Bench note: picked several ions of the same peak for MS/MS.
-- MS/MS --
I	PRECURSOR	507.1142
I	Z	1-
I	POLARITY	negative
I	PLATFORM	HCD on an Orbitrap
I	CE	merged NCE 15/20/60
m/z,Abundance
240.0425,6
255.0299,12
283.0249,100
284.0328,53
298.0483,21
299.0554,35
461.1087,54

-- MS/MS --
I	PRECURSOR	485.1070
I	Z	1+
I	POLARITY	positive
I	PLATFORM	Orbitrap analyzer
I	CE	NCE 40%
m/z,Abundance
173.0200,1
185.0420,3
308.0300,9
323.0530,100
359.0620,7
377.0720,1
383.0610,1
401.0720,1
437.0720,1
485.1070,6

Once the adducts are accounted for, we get 462.1160 from 507.1142 as [M+HCOO]-; 462.1178 from 485.1070 as [M+Na]+.
- Which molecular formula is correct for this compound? C22H22O11
- Which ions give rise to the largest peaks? from the [M+Na]+ precursor, 323.0530 C16H12NaO6+, 308.0300 C15H9NaO6+
- Candidate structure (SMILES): COc1c(OC2OC(CO)C(O)C(O)C2O)cc2occ(-c3ccc(O)cc3)c(=O)c2c1O
- Which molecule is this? Tectoridin
